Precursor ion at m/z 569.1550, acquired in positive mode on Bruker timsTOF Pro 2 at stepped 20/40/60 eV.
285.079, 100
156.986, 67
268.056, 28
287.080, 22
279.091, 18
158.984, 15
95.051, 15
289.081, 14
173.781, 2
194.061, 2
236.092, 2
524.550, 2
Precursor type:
[2M+H]+
Monoisotopic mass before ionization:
284.0728
Formula:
C13H14ClFN2O2
SMILES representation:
CC1CN(C(=O)c2ccc(Cl)cc2F)CC1C(N)=O
